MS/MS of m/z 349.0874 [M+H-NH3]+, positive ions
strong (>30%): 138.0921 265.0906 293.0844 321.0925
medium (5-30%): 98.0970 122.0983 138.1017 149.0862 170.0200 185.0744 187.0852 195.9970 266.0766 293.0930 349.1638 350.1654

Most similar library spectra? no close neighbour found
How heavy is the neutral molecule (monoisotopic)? 365.1055
Give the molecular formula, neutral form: C16H17ClFN5O2
Neutral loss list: CO (carbon monoxide) to 321.0925
Resolved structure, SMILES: NC(=O)C1(NC(=O)c2cn(-c3cccc(Cl)c3F)nn2)CCCCC1
Identify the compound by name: N-(1-carbamoylcyclohexyl)-1-(3-chloro-2-fluorophenyl)-1H-1,2,3-triazole-4-carboxamide
Instrument: Bruker timsTOF Pro 2
Which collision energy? 20 eV
